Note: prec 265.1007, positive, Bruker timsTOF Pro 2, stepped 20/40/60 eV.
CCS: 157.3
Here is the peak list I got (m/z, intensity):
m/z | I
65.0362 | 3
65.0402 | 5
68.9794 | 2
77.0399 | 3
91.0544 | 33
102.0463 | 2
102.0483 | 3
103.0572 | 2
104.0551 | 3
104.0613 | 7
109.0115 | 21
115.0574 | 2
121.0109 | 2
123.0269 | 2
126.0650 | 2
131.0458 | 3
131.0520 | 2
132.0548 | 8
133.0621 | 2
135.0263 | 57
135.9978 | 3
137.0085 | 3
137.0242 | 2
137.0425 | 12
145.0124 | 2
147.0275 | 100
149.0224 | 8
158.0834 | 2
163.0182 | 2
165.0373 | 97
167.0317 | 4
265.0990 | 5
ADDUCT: [M+H]+
FORMULA: C13H16N2O2S
SMILES: CCSc1ccccc1C(=O)N1CCNC(=O)C1
